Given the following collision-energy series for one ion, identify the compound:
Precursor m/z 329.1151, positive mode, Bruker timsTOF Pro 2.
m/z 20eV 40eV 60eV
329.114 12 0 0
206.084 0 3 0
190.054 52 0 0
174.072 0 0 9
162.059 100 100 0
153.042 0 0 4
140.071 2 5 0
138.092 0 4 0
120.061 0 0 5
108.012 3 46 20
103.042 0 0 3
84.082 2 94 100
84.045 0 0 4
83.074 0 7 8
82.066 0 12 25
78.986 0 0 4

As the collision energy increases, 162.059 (C6H12NO2S+) gives way to 84.082 (C5H10N+) as the dominant ion.
Adduct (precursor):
[M+H]+
What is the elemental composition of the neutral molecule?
C12H19F3N2O3S
Suggested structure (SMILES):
CS(=O)(=O)N1CCC(C(=O)NC2(C(F)(F)F)CCC2)CC1
State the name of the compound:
1-methanesulfonyl-N-[1-(trifluoromethyl)cyclobutyl]piperidine-4-carboxamide
